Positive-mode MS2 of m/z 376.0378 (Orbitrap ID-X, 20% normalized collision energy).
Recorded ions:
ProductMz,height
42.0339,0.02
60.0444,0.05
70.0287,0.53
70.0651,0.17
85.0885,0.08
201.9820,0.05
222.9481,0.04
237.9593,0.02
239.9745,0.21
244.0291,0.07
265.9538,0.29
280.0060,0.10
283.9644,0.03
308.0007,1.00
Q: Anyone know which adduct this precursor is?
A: [M+H]+
Q: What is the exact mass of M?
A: 375.0308
Q: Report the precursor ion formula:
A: C15H17Cl3N3O2+
Q: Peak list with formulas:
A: 308.0007 C12H13Cl3NO2+, 280.0060 C11H13Cl3NO+, 265.9538 C9H7Cl3NO2+, 239.9745 C8H9Cl3NO+, 70.0651 C4H8N+
Q: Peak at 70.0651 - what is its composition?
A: C4H8N+
Q: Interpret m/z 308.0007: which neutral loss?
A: C3H4N2
Q: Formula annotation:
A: C15H16Cl3N3O2
Q: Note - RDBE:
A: 8
Q: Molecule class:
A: Benzenoids / Phenol ethers
Q: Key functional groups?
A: benzene ring, imidazole, aryl chloride
Q: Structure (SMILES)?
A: C(CN(CCC)C(=O)n1ccnc1)Oc1c(Cl)cc(Cl)cc1Cl
Q: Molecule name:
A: Prochloraz
